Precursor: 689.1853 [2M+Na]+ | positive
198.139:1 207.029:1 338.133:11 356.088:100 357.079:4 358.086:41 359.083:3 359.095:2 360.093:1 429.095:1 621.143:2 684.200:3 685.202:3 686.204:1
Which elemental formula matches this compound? C15H16ClN5O2
Proposed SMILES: CCn1cc(NC(=O)c2cc(N3CCNC3=O)ccc2Cl)cn1
Name: 2-chloro-N-(1-ethyl-1H-pyrazol-4-yl)-5-(2-oxoimidazolidin-1-yl)benzamide
Instrument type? Bruker timsTOF Pro 2
Energy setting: 20 eV
CCS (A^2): 242.0
